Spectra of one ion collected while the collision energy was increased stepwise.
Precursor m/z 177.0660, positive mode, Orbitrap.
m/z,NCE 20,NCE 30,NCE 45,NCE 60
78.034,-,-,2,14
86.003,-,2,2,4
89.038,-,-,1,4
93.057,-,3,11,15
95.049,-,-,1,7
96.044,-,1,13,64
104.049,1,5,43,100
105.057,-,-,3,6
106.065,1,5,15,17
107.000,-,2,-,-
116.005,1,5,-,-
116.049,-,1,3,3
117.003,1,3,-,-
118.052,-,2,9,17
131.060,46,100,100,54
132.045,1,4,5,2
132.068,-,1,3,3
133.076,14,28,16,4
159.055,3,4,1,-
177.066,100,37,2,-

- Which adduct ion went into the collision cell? [M+H]+
- What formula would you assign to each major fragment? 133.076 C8H9N2+; 131.060 C8H7N2+; 118.052 C7H6N2+
- Elemental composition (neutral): C9H8N2O2
- Structure, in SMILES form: O=C(O)Cc1cnn2ccccc12
